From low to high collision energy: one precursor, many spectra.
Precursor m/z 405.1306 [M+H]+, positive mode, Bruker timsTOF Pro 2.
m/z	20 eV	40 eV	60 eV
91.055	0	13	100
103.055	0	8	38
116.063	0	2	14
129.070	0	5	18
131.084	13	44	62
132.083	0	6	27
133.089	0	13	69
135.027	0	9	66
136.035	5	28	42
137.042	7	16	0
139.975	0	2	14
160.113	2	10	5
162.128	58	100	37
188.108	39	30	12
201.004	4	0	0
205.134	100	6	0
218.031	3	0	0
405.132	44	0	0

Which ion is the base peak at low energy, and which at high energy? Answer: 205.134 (C12H17N2O+) and 91.055 (C7H7+), respectively.
Which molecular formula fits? C20H24N2O3S2. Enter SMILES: C1(CN(C)C(=O)NC2CC(C)S(=O)(=O)c3sccc32)(c2ccccc2)CC1.
